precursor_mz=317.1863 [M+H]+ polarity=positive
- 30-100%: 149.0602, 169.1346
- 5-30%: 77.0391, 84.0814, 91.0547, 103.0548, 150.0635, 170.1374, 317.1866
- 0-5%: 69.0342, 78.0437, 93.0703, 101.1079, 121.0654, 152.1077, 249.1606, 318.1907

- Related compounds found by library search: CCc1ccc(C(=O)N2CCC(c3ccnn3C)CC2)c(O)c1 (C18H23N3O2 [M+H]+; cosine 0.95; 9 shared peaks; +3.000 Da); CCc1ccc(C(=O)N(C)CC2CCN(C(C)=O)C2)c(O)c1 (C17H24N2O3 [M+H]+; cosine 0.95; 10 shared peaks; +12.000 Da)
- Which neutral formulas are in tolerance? C9H26FN6O3P (+0.7 ppm), C18H24N2O3 (+1.0 ppm), C16H21FN6 (-6.8 ppm), C14H20N8O (+9.5 ppm); 24 CHNOPSFCl formulas within 10 ppm
- Chemical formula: C18H24N2O3
- Diagnostic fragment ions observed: 91.0547 = benzyl/tropylium; 84.0814 = tetrahydropyridinium (piperidine type); 77.0391 = phenyl
- Best-matching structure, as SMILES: CCc1ccc(O)c(C(=O)N2CCC(NC(=O)C3CC3)CC2)c1
- Which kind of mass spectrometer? Bruker timsTOF Pro 2
- Energy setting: stepped 20/40/60 eV
- CCS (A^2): 178.6
